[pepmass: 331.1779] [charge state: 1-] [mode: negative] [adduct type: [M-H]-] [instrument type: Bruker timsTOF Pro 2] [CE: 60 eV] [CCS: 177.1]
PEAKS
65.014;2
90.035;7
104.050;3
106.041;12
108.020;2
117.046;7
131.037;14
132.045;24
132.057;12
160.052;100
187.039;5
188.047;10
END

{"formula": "C17H24N4O3", "smiles": "Cc1[nH]c2ccnn2c(=O)c1CC(=O)N1CCOCC1CC(C)C"}
